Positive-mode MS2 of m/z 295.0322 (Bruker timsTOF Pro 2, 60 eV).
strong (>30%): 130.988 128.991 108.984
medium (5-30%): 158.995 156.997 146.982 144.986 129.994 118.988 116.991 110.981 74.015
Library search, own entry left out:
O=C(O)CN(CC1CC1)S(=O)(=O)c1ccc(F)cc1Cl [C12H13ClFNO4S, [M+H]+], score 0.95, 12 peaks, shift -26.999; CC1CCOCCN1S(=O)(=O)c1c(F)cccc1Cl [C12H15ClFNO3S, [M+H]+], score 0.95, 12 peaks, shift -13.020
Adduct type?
[M+H]+
Chemical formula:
C10H12ClFN2O3S
Elemental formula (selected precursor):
C10H13ClFN2O3S+
What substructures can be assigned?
amide; sulfonamide; benzene ring; aryl fluoride; aryl chloride
Give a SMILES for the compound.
CNC(=O)CCNS(=O)(=O)c1ccc(F)cc1Cl
